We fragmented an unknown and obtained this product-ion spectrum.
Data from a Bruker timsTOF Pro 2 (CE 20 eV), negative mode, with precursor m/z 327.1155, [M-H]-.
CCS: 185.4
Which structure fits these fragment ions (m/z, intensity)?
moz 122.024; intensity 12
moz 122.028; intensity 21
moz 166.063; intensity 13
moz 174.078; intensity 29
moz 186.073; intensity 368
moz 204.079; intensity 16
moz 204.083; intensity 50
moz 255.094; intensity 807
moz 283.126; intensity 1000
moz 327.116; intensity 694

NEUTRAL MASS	328.1223
PRECURSOR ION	C18H16FN2O3-
FRAGMENTS	283.126 C17H16FN2O-, 255.094 C15H12FN2O-, 204.083 C12H11FNO-, 186.073 C12H9FN-
NEUTRAL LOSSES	CO2 (carbon dioxide) to 283.126
FORMULA	C18H17FN2O3
RDBE	11
GROUPS	carboxylic acid, amide, benzene ring, pyridine, aryl fluoride
SMILES	O=C(O)c1cc(C(=O)N(Cc2ccccc2F)C2CCC2)ccn1
NAME	4-{cyclobutyl[(2-fluorophenyl)methyl]carbamoyl}pyridine-2-carboxylic acid
